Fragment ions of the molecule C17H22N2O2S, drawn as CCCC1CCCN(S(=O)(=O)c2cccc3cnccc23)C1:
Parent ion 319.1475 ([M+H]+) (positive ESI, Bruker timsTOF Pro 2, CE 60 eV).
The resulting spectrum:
#MZ	int
77.0388	5
91.0546	5
98.0970	3
102.0466	13
103.0415	2
103.0544	10
117.0577	12
118.0652	18
126.1279	8
128.0501	11
129.0576	100
145.0524	4
146.0605	39
